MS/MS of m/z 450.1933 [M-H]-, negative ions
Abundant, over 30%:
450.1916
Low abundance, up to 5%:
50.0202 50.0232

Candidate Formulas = C27H25N5O2 (-0.6 ppm), C13H35Cl2N9O2S (-1.3 ppm), C18H31ClF5N3O2 (-4.3 ppm), C19H38Cl2F2NO2P (+4.5 ppm); 77 CHNOPSFCl formulas within 5 ppm
Formula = C27H25N5O2
Rdbe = 18
Instrument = Orbitrap ID-X
Collision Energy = NCE 20%
